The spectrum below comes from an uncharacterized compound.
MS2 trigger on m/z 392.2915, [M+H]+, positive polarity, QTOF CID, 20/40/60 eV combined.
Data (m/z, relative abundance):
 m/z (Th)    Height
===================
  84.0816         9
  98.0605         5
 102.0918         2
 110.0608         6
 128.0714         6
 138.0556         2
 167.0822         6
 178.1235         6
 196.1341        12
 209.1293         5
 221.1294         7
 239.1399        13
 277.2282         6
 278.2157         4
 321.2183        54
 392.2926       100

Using [M+H]+, the arithmetic 392.2915 - 1.0073 gives 391.2842 Da for M.
Even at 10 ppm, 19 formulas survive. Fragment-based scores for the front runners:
C22H37N3O3 +1.9 ppm, 91%
C20H39F2N3S +2.4 ppm, 47%
C17H38ClN7O +4.1 ppm, 52%
C16H38N7O2P +4.5 ppm, 64%
C22H37N3O3 explains the most fragment signal, so it is taken as the formula (+1.9 ppm, 6 rings plus double bonds).
Taking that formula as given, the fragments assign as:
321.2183 C18H29N2O3+, loss of pyrrolidine (C4H9N)
239.1399 C12H19N2O3+, loss of C10H19N
221.1294 C12H17N2O2+, loss of C10H21NO
196.1341 C11H18NO2+, loss of C11H20N2O
178.1235 C11H16NO+, loss of C11H22N2O2
167.0822 C8H11N2O2+, loss of C14H27NO
128.0714 C6H10NO2+, loss of C16H28N2O
110.0608 C6H8NO+, loss of C16H30N2O2
84.0816 C5H10N+, loss of C17H28N2O3; tetrahydropyridinium (piperidine type)
Fragment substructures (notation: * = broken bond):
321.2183 *C(=O)N1CCC(C(=O)N2CCC(OC3CCCCC3)CC2)CC1
239.1399 *OC1CCN(C(=O)C2CCN(C(*)=O)CC2)CC1
221.1294 *C(=O)N1CCC(C(=O)N2CCC(*)CC2)CC1
128.0714 *OC1CCN(C(*)=O)CC1
Record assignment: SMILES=O=C(C1CCN(C(=O)N2CCCC2)CC1)N1CCC(OC2CCCCC2)CC1; formula=C22H37N3O3
